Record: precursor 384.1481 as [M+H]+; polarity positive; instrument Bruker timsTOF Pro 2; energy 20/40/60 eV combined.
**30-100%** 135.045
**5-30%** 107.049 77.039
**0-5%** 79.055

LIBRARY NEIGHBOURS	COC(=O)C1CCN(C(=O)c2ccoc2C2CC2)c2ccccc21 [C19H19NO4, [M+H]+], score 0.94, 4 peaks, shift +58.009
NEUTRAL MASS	383.1403
CANDIDATE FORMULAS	C18H25NO6S (+1.5 ppm), C14H24F2N3O5P (-3.5 ppm), C11H26ClN9S2 (-8.6 ppm); 98 CHNOPSFCl formulas within 10 ppm
FORMULA	C18H25NO6S
DIAGNOSTIC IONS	77.039 = phenyl
RDBE	7
GROUPS	ester; amide; sulfone; phenol; benzene ring
SMILES	Cc1ccc(O)c(C(=O)OCC(=O)N(CC(C)C)C2CCS(=O)(=O)C2)c1
